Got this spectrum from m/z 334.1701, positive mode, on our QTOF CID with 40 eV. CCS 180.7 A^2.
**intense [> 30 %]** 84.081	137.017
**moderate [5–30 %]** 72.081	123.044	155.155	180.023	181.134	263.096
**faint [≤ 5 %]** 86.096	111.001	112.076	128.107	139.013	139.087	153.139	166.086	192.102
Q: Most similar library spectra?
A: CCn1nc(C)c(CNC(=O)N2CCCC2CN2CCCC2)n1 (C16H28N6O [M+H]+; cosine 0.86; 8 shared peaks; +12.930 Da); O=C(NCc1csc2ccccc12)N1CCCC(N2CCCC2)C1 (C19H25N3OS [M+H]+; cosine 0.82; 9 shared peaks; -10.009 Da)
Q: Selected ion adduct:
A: [M+H]+
Q: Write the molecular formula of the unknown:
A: C16H23N5OS
Q: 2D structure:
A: O=C(NCc1cn2ccsc2n1)N1CCCC1CN1CCCC1
